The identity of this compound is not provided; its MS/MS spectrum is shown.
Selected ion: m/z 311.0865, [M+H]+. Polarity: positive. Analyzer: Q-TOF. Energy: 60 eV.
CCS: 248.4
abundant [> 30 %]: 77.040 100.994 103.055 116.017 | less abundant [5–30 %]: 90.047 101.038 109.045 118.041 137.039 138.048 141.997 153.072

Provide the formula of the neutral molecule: C14H15FN2O3S
Can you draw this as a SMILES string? C(=O)(NC(C)c1c(F)cccc1OC)c1cc(OC)ns1
Which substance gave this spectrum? N-[1-(2-fluoro-6-methoxyphenyl)ethyl]-3-methoxy-1,2-thiazole-5-carboxamide
